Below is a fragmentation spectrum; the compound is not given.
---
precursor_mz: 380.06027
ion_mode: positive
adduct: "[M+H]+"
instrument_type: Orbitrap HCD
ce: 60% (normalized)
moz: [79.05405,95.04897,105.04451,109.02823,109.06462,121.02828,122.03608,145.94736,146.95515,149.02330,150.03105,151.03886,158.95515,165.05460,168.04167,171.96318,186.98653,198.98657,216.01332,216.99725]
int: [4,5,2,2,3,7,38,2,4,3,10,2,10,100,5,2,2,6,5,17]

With [M+H]+ as the ion type, we get M = 380.06027 - 1.0073 = 379.0530.
The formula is C16H18BrN3O3 (-0.4 ppm, RDBE 9).
Fragment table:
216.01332 C7H11BrN3+, loss of C9H8O3
198.98657 C7H8BrN2+, loss of C9H11NO3
165.05460 C9H9O3+, loss of C7H10BrN3
158.95515 C4H4BrN2+, loss of C12H15NO3
150.03105 C8H6O3+, loss of C8H13BrN3
146.95515 C3H4BrN2+, loss of C13H15NO3
122.03608 C7H6O2+, loss of C9H13BrN3O
121.02828 C7H5O2+, loss of C9H14BrN3O
95.04897 C6H7O+, loss of C10H12BrN3O2
Proposed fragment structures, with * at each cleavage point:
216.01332 *N1CC(Cn2cc(Br)cn2)C1
198.98657 *CC(C*)Cn1cc(Br)cn1
165.05460 *C(=O)c1cccc(OC)c1OC
158.95515 *Cn1cc(Br)cn1
Everything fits COc1cccc(C(=O)N2CC(Cn3cc(Br)cn3)C2)c1OC, a C16H18BrN3O3 molecule.
